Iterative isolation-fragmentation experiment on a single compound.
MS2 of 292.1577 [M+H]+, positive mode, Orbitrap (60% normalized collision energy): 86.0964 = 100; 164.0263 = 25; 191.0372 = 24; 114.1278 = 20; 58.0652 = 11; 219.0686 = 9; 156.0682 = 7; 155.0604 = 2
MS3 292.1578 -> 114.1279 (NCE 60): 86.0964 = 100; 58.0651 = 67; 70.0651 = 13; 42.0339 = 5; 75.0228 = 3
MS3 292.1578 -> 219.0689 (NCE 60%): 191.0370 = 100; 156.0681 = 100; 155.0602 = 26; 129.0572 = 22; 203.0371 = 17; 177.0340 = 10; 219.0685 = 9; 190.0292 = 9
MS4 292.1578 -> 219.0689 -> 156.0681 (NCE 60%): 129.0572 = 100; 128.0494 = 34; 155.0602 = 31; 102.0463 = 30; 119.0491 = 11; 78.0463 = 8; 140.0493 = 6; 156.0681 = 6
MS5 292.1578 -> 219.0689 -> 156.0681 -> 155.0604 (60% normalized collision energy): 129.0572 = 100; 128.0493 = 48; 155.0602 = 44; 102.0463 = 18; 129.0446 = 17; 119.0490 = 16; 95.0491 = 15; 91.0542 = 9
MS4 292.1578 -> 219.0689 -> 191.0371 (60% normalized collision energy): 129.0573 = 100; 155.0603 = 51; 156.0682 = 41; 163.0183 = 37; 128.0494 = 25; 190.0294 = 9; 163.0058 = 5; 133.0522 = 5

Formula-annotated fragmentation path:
C16H23ClN3+ -(C9H7ClN2)-> C7H16N+
C16H23ClN3+ -(C4H11N)-> C12H12ClN2+ -(C2H4Cl)-> C10H8N2+ -(H)-> C10H7N2+
C16H23ClN3+ -(C4H11N)-> C12H12ClN2+ -(C2H4)-> C10H8ClN2+
Question: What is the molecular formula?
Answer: C16H22ClN3
Question: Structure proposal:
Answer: CCN(CC)CCCNc1ccnc2cc(Cl)ccc12
Question: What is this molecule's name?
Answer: AQ-13 free base
